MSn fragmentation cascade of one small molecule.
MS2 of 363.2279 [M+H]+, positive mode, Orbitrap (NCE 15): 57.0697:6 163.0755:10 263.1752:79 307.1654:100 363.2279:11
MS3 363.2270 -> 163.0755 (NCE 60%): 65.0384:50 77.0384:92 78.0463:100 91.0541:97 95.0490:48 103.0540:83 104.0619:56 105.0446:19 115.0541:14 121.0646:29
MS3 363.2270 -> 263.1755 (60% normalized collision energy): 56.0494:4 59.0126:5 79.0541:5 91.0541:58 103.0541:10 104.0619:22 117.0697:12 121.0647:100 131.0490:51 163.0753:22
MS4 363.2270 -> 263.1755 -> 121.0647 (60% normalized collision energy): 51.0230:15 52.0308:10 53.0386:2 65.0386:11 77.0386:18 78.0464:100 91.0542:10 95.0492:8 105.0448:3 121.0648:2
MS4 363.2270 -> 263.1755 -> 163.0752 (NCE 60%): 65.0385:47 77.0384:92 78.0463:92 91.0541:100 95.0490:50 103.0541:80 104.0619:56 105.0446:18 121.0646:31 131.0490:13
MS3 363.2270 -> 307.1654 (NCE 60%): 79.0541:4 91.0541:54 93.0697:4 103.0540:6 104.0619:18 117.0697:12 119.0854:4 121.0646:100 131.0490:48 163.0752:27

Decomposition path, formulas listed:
C20H31N2O4+ -(C10H20N2O2)-> C10H11O2+
C20H31N2O4+ -(C5H8O2)-> C15H23N2O2+ -(C7H14N2O)-> C8H9O+
C20H31N2O4+ -(C5H8O2)-> C15H23N2O2+ -(C5H12N2)-> C10H11O2+
C20H31N2O4+ -(C4H8)-> C16H23N2O4+
Formula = C20H30N2O4
Smiles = CC1CN(Cc2ccc(CC(=O)OC)cc2)CCN1C(=O)OC(C)(C)C
